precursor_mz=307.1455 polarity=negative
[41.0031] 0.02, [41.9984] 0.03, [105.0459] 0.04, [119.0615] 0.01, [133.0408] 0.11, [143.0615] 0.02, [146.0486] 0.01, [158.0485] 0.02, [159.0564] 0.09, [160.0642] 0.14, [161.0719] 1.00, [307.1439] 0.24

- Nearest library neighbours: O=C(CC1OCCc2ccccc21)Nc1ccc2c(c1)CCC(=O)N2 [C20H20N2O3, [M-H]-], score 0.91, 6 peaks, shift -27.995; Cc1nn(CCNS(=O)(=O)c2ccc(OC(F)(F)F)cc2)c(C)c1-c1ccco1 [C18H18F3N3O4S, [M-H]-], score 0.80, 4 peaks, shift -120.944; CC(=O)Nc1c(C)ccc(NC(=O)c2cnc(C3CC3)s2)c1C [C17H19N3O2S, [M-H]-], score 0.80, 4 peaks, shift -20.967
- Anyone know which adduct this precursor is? [M-H]-
- Based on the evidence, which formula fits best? C19H20N2O2
- What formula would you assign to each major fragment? 161.0719 C9H9N2O-; 160.0642 C9H8N2O-; 133.0408 C7H5N2O-
- Structurally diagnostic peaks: 41.9984 = cyanate
- Detected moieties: amide; lactam; benzene ring
- Structure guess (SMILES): c1(NC(=O)CCCc2ccccc2)ccc2c(c1)CCC(=O)N2
- Which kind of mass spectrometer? Orbitrap ID-X, MSn scans merged into one pseudo-MS2
- Energy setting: NCE 20/40/45/60 merged
